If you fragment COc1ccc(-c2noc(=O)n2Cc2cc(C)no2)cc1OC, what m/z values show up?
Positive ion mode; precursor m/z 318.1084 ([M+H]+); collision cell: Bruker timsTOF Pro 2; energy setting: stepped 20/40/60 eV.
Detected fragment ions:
pico m/z 65.0387, int. 28
pico m/z 68.0498, int. 73 C4H6N+
pico m/z 94.0414, int. 20
pico m/z 96.0447, int. 919 C5H6NO+
pico m/z 109.0111, int. 999
pico m/z 111.0066, int. 62
pico m/z 111.0561, int. 24
pico m/z 135.0557, int. 41
pico m/z 163.0511, int. 110 C8H7N2O2+
pico m/z 166.0147, int. 66
pico m/z 178.0743, int. 416 C9H10N2O2+
pico m/z 191.0820, int. 28 C10H11N2O2+
pico m/z 206.0679, int. 20 C10H10N2O3+
pico m/z 318.1092, int. 455 C15H16N3O5+
Collision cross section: 172.3
